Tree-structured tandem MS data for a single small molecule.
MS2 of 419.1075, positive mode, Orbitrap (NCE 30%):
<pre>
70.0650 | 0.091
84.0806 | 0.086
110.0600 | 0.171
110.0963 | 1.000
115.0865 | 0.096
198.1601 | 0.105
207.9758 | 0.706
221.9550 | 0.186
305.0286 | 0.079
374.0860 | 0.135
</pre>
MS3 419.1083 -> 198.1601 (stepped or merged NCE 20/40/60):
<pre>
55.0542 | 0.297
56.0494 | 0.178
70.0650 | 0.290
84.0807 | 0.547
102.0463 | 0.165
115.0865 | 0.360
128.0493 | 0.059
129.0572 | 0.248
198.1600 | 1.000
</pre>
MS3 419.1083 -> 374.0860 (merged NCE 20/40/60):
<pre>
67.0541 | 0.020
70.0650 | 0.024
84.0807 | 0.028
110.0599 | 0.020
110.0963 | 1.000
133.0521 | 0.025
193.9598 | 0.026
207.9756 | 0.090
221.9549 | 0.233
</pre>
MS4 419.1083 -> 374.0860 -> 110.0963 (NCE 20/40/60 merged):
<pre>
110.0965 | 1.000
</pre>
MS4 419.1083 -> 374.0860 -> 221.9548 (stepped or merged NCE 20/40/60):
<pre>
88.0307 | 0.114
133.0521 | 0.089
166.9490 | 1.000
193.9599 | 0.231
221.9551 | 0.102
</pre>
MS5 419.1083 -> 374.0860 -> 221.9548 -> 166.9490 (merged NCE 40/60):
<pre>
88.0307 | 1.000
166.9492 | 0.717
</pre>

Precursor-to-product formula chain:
C19H24BrN4O2+ -(C9H4BrNO)-> C10H20N3O+
C19H24BrN4O2+ -(CH3NO)-> C18H21BrN3O+ -(C11H9BrN2O)-> C7H12N+
C19H24BrN4O2+ -(CH3NO)-> C18H21BrN3O+ -(C9H16N2)-> C9H5BrNO+ -(C2HNO)-> C7H4Br+
Give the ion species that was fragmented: [M+H]+. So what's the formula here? C19H23BrN4O2. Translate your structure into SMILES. NC(=O)C1CCCN1C1CCN(C(=O)c2cc3c(Br)cccc3[nH]2)CC1.
